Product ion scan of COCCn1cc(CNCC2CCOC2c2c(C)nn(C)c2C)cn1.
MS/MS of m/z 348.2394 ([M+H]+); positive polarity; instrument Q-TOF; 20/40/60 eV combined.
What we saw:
[81.0448 20 = C4H5N2+ / 95.0604 3 = C5H7N2+ / 107.0605 4 = C6H7N2+ / 109.0760 3 = C6H9N2+ / 111.0920 9 = C6H11N2+ / 123.0921 10 = C7H11N2+ / 135.0923 4 = C8H11N2+ / 139.0872 96 = C7H11N2O+ / 150.1150 3 = C9H14N2+ / 151.1231 6 = C9H15N2+ / 168.1141 10 = C8H14N3O+ / 181.1344 100 = C10H17N2O+ / 193.1342 5 = C11H17N2O+ / 249.1717 7 / 319.2131 4 = C17H27N4O2+ / 348.2400 46 = C18H30N5O2+]
